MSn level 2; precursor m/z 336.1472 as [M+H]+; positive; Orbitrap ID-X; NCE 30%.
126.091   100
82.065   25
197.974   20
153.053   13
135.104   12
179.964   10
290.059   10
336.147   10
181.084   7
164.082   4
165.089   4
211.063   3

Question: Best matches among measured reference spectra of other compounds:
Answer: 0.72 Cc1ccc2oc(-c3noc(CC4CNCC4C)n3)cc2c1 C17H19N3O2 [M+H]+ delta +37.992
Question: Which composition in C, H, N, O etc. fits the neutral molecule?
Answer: C17H22ClN3O2
Question: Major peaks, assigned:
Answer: 211.063 C10H12ClN2O+; 165.089 C8H11N3O+; 135.104 C9H13N+; 126.091 C7H12NO+; 82.065 C5H8N+
Question: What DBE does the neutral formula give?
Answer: 8
Question: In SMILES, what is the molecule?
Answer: O=C(CCC1CCNC1)NC1CCN(c2cccc(Cl)c2)C1=O
